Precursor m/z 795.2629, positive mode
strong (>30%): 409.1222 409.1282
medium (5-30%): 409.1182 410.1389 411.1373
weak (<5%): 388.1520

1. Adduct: [2M+Na]+
2. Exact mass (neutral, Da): 386.1366
3. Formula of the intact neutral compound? C17H18F4N4O2
4. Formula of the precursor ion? C34H36F8N8NaO4+
5. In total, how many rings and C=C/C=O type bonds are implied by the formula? 9
6. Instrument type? Bruker timsTOF Pro 2
7. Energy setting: 40 eV
8. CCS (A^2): 276.6
